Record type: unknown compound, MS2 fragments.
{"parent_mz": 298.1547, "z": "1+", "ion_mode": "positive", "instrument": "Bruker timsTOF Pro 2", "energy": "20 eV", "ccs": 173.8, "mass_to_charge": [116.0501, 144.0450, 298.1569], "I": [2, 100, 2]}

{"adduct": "[M+H]+", "formula": "C17H19N3O2", "groups": "amide; lactam; benzene ring; indole", "name": "N-{6-oxo-5-azaspiro[3.5]nonan-9-yl}-1H-indole-6-carboxamide", "smiles": "O=C1CCC(NC(=O)c2ccc3cc[nH]c3c2)C2(CCC2)N1"}
